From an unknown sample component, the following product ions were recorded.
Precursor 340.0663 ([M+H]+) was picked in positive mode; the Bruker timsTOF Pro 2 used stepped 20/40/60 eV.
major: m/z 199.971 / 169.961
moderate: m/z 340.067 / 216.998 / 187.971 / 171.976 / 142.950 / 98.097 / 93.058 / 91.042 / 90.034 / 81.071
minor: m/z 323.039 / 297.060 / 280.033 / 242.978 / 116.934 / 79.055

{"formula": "C14H18BrN3O2", "smiles": "COc1ncc(Br)cc1CNC(=O)NCC1=CCCC1"}
